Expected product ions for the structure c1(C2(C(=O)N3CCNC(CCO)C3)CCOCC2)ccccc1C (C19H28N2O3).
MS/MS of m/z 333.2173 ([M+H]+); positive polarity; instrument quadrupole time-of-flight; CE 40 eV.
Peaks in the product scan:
# mz,Int.
105.070,83
117.070,41
119.086,62
131.086,100
142.079,25
145.102,62
157.102,57
175.113,37
CCS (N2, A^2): 180.0
